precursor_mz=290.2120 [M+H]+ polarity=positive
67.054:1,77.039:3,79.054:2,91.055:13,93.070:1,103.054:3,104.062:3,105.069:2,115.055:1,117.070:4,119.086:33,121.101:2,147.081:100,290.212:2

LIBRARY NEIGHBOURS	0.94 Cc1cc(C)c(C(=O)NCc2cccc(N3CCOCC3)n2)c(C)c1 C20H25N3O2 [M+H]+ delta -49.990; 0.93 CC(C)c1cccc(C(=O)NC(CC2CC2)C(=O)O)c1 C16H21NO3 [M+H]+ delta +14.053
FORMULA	C18H27NO2
DIAGNOSTIC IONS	77.039 = phenyl
SMILES	Cc1cc(C)c(C(=O)NCCC2CCOC(C)C2)c(C)c1
INSTRUMENT	Bruker timsTOF Pro 2
COLLISION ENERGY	stepped 20/40/60 eV
CCS	176.1
